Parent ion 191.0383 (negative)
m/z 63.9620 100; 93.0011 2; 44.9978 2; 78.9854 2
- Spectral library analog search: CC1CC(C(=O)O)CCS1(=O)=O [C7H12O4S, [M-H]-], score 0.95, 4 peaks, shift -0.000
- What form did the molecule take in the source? [M-H]-
- So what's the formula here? C7H12O4S
- Mass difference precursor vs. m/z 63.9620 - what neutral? C7H11O2
- Write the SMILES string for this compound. O=C(O)C1CCCCCS1(=O)=O
- Instrument: Orbitrap ID-X
- Which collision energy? NCE 60
